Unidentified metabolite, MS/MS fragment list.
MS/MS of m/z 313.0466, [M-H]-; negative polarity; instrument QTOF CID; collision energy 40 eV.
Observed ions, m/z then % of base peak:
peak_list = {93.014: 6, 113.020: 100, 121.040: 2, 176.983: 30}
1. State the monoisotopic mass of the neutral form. 314.0537
2. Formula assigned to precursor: C13H11F2N2O3S-
3. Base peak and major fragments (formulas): 176.983 C6H3F2O2S-, 113.020 C6H3F2-
4. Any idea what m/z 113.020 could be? C6H3F2-
5. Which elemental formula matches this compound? C13H12F2N2O3S
6. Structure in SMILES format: n1c(OC)ccc(NS(=O)(=O)c2cccc(F)c2F)c1C
